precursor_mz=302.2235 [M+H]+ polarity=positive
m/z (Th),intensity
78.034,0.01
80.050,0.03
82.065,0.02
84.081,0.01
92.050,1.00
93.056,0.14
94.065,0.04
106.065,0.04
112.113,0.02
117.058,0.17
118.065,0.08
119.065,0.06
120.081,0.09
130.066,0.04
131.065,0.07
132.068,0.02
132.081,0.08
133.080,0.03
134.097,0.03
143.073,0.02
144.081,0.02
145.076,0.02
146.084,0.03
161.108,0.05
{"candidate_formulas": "C15H28FN3O2 (-1.1 ppm), C18H27N3O (+2.7 ppm), C17H32ClNO (-3.4 ppm), C11H24FN9 (+7.8 ppm); 8 CHNOPSFCl formulas within 10 ppm", "formula": "C18H27N3O", "smiles": "CCC1CCCCN1C(=O)CN(Cc1ccccn1)C1CC1", "instrument": "Bruker timsTOF Pro 2", "collision_energy": "60 eV", "ccs": "174.4"}
